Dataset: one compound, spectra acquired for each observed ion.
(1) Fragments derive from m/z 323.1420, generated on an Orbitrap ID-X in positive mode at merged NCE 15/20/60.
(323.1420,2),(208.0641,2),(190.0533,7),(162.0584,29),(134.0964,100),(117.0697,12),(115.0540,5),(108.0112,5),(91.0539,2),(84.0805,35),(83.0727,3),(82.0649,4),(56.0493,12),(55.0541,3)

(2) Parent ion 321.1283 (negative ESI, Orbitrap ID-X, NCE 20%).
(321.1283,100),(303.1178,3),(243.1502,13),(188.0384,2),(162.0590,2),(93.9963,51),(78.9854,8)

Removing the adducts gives 322.1347 from 323.1420 as [M+H]+, 322.1356 from 321.1283 as [M-H]-.
FORMULA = C16H22N2O3S
FRAGMENTS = from the [M+H]+ precursor, 162.0584 C6H12NO2S+; 134.0964 C9H12N+; 117.0697 C9H9+; 84.0805 C5H10N+; 56.0493 C3H6N+
SMILES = C1CC1(NC(=O)C1CCN(S(C)(=O)=O)CC1)c1ccccc1
